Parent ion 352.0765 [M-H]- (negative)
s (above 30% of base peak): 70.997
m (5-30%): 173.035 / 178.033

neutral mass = 353.0834
candidate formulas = C18H15N3O3S (+1.0 ppm), C11H17F5NO4P (+6.3 ppm), C9H22F2N3O3PS2 (+8.4 ppm); 104 CHNOPSFCl formulas within 10 ppm
formula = C18H15N3O3S
groups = amide, benzene ring, furan, thiazole
smiles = Cc1ccc(-c2nc(C)c(C(=O)Nc3ccc4oc(C)nc4c3)s2)o1
name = 4-methyl-N-(2-methyl-1,3-benzoxazol-5-yl)-2-(5-methylfuran-2-yl)-1,3-thiazole-5-carboxamide
instrument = Bruker timsTOF Pro 2
collision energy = 40 eV
ccs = 193.4
